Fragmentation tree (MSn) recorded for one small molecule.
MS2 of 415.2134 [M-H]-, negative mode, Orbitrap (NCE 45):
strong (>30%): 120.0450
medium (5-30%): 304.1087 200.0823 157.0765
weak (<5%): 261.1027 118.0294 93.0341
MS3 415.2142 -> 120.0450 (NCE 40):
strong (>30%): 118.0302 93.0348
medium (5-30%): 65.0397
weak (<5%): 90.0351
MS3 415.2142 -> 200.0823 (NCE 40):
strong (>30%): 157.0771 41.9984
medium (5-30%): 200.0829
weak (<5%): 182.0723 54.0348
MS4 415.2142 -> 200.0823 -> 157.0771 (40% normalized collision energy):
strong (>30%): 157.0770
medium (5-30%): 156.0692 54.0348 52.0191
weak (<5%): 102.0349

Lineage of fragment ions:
C25H27N4O2- -(C18H21N3O)-> C7H6NO-
C25H27N4O2- -(C14H17NO)-> C11H10N3O- -(CHNO)-> C10H9N2-
formula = C25H28N4O2
smiles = Cc1[nH]c(-c2ccccc2)nc1C(=O)NC1CC2(CCN(C)CC2)Oc2ccccc21
